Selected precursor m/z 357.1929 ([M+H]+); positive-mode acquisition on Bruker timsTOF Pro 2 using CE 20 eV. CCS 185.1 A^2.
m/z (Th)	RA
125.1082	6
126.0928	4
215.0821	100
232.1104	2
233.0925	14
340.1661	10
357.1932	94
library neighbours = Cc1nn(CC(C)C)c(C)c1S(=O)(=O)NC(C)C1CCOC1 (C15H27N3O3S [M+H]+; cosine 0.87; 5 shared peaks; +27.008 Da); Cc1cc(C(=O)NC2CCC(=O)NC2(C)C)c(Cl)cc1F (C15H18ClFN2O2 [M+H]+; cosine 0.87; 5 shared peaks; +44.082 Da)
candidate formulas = C11H26ClFN8O2 (+1.4 ppm), C19H24N4O3 (+2.2 ppm), C17H29N2O4P (-2.4 ppm); 50 CHNOPSFCl formulas within 10 ppm
formula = C19H24N4O3
fragments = 340.1661 C19H22N3O3+; 215.0821 C12H11N2O2+; 125.1082 C7H13N2+
groups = amide; methoxy; benzene ring; piperidine; pyrazole
smiles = C(N)(=O)C1CCC(C)N(C(=O)c2ccn(-c3cc(C)ccc3OC)n2)C1
name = 1-[1-(2-methoxy-5-methylphenyl)-1H-pyrazole-3-carbonyl]-6-methylpiperidine-3-carboxamide
